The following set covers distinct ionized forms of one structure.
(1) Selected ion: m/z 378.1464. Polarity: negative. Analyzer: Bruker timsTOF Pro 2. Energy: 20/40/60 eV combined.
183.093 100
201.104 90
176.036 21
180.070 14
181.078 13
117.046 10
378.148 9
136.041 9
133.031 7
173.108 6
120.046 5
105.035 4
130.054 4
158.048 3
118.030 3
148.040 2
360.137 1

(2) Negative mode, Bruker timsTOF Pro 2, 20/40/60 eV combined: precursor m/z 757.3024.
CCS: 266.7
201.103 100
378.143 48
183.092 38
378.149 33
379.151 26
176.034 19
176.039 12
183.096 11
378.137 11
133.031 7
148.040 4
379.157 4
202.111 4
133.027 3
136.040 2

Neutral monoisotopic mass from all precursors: 379.1537 from 378.1464 as [M-H]-; 379.1548 from 757.3024 as [2M-H]-.
Formula: C21H21N3O4
Fragments: from the [2M-H]- precursor, 201.103 C12H13N2O-, 183.092 C12H11N2-, 176.034 C9H6NO3-, 148.040 C8H6NO2-, 133.031 C8H5O2-
Smiles: NC(=O)c1ccccc1OCC(=O)N1c2ccccc2NC(=O)C12CCCC2
